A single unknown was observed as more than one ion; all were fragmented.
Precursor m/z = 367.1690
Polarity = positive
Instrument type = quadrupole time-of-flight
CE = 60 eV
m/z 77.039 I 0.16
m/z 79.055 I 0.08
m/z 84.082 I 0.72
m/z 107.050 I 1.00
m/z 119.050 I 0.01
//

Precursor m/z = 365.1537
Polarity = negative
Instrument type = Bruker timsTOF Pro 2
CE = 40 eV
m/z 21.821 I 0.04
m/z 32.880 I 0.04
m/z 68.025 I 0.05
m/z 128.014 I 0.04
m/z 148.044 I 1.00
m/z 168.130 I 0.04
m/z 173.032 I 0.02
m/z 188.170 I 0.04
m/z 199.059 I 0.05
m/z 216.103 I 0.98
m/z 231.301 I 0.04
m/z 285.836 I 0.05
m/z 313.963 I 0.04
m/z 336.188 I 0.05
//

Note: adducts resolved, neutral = 366.1617 from 367.1690 as [M+H]+, 366.1610 from 365.1537 as [M-H]-.
FORMULA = C18H26N2O4S
FRAGMENTS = from the [M+H]+ precursor, 107.050 C7H7O+; 84.082 C5H10N+; 79.055 C6H7+; 77.039 C6H5+
SMILES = O=C(Cc1cccc(O)c1)N1CCCC(S(=O)(=O)NC2CCCC2)C1
NAME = N-cyclopentyl-1-[2-(3-hydroxyphenyl)acetyl]piperidine-3-sulfonamide
